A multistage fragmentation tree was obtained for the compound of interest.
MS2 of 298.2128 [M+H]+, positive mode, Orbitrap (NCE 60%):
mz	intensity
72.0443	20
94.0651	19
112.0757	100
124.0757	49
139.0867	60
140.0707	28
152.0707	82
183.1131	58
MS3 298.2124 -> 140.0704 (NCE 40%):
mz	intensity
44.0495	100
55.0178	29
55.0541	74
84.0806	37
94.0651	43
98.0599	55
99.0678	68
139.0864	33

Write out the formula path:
C15H28N3O3+ -(C8H18N2O)-> C7H10NO2+
Formula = C15H27N3O3
Smiles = CN1CCC(C(=O)NCCN2CCOCC2(C)C)CC1=O
